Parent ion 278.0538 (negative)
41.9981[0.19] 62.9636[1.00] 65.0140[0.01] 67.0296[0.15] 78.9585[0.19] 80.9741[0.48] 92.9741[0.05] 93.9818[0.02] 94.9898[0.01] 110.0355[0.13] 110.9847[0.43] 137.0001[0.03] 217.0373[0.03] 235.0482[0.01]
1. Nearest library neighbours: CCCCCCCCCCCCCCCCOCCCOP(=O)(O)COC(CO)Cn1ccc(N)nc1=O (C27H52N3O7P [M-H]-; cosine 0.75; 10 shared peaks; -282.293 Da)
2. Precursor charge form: [M-H]-
3. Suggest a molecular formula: C8H14N3O6P
4. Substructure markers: 78.9585 = metaphosphate; 41.9981 = cyanate
5. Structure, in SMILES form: Nc1ccn(CC(CO)OCP(=O)(O)O)c(=O)n1
6. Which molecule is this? Cidofovir
7. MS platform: Orbitrap ID-X
8. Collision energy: NCE 60%
